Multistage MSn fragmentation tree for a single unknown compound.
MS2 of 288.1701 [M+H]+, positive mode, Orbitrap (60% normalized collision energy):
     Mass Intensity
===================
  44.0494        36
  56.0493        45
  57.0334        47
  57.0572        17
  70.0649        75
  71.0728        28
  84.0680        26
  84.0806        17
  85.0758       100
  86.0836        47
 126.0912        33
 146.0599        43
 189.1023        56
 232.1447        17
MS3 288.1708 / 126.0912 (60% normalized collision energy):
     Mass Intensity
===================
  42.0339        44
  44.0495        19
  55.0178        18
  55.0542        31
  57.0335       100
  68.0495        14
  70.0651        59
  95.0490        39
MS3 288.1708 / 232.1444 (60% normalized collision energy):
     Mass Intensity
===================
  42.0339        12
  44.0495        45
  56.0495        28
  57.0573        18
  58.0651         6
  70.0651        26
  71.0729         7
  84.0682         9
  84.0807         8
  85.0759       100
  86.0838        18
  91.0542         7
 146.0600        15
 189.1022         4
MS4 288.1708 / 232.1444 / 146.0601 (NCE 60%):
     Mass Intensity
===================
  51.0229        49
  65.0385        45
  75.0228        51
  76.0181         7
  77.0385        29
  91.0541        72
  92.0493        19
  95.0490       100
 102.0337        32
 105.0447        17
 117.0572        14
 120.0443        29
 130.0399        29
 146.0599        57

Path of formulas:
C16H22N3O2+, minus C9H10N2O gives C7H12NO+
C16H22N3O2+, minus C3H4O gives C13H18N3O+, minus C4H10N2 gives C9H8NO+
formula: C16H21N3O2
smiles: CCC(=O)N1CCN(CCOc2ccccc2C#N)CC1
